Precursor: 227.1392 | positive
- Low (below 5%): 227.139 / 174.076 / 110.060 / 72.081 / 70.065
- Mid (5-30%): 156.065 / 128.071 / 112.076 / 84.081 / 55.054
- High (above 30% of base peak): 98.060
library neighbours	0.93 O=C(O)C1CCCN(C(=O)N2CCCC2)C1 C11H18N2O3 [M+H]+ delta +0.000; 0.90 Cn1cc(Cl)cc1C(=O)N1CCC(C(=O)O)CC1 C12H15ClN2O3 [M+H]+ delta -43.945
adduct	[M+H]+
candidate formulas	C11H18N2O3 (+0.8 ppm), C9H20F2N2S (+1.8 ppm), C8H19FN2O4 (-4.3 ppm), C6H19ClN6O (+4.6 ppm)
formula	C11H18N2O3
fragments	112.076 C6H10NO+; 98.060 C5H8NO+; 55.054 C4H7+
diagnostic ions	84.081 = tetrahydropyridinium (piperidine type)
groups	carboxylic acid, urea, piperidine, pyrrolidine
smiles	O=C(O)C1CCN(C(=O)N2CCCC2)CC1
instrument	Orbitrap ID-X
collision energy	NCE 30%
